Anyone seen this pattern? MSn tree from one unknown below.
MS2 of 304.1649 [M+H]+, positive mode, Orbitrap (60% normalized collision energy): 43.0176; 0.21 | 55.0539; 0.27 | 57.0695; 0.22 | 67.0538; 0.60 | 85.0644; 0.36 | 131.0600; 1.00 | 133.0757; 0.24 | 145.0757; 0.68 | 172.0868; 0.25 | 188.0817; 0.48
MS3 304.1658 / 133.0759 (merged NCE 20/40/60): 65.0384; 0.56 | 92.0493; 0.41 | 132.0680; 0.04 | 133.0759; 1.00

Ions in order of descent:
C16H22N3O3+, minus C8H13NO3 gives C8H9N2+
1. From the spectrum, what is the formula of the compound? C16H21N3O3
2. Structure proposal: C1CCOC1CNC(=O)Cn1c(COC)nc2ccccc21
